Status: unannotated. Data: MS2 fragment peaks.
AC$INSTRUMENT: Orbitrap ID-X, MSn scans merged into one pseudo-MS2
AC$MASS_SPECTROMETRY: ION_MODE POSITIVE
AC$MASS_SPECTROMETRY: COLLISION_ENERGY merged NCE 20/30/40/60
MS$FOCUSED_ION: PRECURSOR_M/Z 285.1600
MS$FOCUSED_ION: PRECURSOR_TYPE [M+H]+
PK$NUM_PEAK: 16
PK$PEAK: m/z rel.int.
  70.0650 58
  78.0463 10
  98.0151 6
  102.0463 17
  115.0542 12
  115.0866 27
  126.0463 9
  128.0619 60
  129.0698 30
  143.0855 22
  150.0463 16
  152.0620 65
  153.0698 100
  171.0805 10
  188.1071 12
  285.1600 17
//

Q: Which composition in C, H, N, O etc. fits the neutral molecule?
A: C17H20N2O2
Q: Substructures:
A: amide, secondary amine, benzene ring, pyrrolidine, alkyne
Q: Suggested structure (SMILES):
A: C1(NC(=O)C2CCCN2)c2ccccc2CC1OCC#C
